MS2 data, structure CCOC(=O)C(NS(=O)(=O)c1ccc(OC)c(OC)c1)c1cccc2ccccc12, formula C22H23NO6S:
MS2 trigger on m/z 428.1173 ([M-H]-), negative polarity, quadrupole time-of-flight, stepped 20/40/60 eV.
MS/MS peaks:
major (> 30 %):
137.061 [C8H9O2-], 201.023 [C8H9O4S-], 428.118 [C22H22NO6S-]
moderate (5–30 %):
107.014, 122.037 [C7H6O2-], 185.998 [C7H6O4S-]
minor (≤ 5 %):
123.008, 138.031, 354.081 [C19H16NO4S-]
Ion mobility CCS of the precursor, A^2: 201.0
